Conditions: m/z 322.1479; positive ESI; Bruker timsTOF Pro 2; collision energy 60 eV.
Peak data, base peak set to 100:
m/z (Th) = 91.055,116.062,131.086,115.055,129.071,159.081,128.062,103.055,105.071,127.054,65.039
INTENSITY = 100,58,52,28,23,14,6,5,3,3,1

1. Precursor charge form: [M+H]+
2. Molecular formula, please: C17H23NO3S
3. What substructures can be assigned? amide, benzene ring
4. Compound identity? N-cyclopropyl-N-(2-methanesulfonylethyl)-7-methyl-2,3-dihydro-1H-indene-4-carboxamide
5. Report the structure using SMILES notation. Cc1ccc(C(=O)N(CCS(C)(=O)=O)C2CC2)c2c1CCC2
